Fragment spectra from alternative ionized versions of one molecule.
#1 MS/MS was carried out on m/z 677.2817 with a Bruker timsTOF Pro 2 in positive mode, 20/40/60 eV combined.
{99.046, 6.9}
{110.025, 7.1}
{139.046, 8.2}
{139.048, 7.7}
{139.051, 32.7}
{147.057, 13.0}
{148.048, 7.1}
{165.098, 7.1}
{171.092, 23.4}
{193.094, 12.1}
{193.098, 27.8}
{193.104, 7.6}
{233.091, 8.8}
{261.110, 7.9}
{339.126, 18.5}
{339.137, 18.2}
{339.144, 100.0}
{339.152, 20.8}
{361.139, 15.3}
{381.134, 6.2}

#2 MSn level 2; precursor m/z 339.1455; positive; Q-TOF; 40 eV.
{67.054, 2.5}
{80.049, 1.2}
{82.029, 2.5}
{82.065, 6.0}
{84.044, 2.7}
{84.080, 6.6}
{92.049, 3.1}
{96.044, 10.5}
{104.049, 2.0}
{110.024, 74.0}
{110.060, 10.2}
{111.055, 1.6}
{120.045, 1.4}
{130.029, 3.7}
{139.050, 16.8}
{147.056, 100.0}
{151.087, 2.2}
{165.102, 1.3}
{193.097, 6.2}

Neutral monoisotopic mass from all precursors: 338.1372 from 677.2817 as [2M+H]+; 338.1382 from 339.1455 as [M+H]+.
formula: C18H18N4O3
fragments: from the [2M+H]+ precursor, 339.144 C18H19N4O3+; 193.098 C10H13N2O2+; 171.092 C11H11N2+; 147.057 C8H7N2O+; 139.051 C6H7N2O2+
name: 3-[1-(5-methyl-1,2-oxazole-3-carbonyl)piperidin-4-yl]-3,4-dihydroquinazolin-4-one
smiles: Cc1cc(C(=O)N2CCC(n3cnc4ccccc4c3=O)CC2)no1
